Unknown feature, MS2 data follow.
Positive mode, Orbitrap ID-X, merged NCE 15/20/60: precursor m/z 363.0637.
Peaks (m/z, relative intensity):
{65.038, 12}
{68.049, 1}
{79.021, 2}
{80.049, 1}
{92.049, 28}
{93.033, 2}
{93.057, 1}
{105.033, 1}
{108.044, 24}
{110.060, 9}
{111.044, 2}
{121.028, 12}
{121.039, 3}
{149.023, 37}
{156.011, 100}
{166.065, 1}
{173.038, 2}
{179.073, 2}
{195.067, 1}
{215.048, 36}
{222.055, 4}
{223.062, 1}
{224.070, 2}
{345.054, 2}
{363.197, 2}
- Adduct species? [M+H]+
- What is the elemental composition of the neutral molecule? C16H14N2O6S
- Sum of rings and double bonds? 11
- Which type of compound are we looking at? Anilides
- Which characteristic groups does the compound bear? carboxylic acid, amide, sulfonamide, benzene ring
- Propose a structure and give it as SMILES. CC(=O)NS(=O)(=O)c1ccc(NC(=O)c2ccccc2C(=O)O)cc1
- Name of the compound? Phthalylsulfacetamide
